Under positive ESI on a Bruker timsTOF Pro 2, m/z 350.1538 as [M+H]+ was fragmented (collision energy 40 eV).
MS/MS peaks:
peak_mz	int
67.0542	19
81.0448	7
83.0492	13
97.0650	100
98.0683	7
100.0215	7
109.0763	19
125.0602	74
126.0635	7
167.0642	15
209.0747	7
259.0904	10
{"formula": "C17H23N3O3S", "smiles": "COCc1ccc(CN2CCC(NC(C)=O)(c3nc(C)cs3)C2)o1", "name": "N-(1-{[5-(methoxymethyl)furan-2-yl]methyl}-3-(4-methyl-1,3-thiazol-2-yl)pyrrolidin-3-yl)acetamide"}
